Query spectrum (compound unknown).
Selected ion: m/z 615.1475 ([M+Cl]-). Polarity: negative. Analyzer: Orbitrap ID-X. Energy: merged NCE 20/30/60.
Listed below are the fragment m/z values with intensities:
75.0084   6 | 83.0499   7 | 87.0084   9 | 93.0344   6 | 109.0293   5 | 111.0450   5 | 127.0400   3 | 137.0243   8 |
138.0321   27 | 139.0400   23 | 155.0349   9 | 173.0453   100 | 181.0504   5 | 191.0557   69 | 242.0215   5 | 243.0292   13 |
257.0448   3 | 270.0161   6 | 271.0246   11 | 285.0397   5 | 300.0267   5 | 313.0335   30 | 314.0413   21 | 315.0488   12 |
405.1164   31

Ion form [M+Cl]-; neutral M computed as 615.1475 - 34.9694 = 580.1781.
5 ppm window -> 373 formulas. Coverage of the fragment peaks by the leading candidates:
C23H30FN8O5PS -0.1 ppm, 100%
C24H24N10O8 +0.4 ppm, 100%
C27H32O14 -1.9 ppm, 100%
Tie-break: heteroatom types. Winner C27H32O14 (-1.9 ppm, RDBE 12); runner-up C24H24N10O8 needs more element kinds.
Main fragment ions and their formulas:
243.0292 C13H7O5-, loss of C14H25ClO9
191.0557 C7H11O6-, loss of C20H21ClO8
173.0453 C7H9O5-, loss of C20H23ClO9
139.0400 C7H7O3-, loss of C20H25ClO11
138.0321 C7H6O3-, loss of C20H26ClO11
The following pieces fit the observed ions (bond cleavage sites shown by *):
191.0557 *OC(=O)C1(O)C(O)CCC(O)C1O
173.0453 *C(=O)C1(O)C(O)CCC(O)C1O
139.0400 *OCc1cc(O)ccc1O*
138.0321 *OCc1cc(O)ccc1O*
Ontology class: Organic oxygen compounds > Organooxygen compounds > Carbohydrates and carbohydrate conjugates
Best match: C1(O)C(Oc2ccc(O)cc2COC(=O)C2(O)C(O)CCC(O)C2O)OC(COC(=O)c2ccccc2)C(O)C1O [C27H32O14]
